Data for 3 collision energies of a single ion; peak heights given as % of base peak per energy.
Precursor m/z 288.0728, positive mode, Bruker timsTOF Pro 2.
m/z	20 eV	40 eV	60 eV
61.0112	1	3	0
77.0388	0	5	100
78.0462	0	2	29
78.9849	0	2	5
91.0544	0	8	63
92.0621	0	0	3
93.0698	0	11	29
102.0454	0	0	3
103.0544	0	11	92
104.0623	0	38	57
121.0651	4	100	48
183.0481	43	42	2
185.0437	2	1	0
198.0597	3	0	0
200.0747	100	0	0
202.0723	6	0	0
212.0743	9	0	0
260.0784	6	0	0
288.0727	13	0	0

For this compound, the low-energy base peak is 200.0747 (C9H14NO2S+) and the high-energy base peak is 77.0388 (C6H5+).
- Which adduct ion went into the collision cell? [M+H]+
- What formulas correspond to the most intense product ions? 200.0747 C9H14NO2S+, 183.0481 C9H11O2S+, 104.0623 C8H8+, 103.0544 C8H7+, 93.0698 C7H9+, 91.0544 C7H7+, 78.0462 C6H6+, 77.0388 C6H5+
- Which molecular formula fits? C12H17NO3S2
- Structural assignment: CSCC(=O)NCCc1ccc(S(C)(=O)=O)cc1
- Proper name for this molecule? N-[2-(4-methanesulfonylphenyl)ethyl]-2-(methylsulfanyl)acetamide
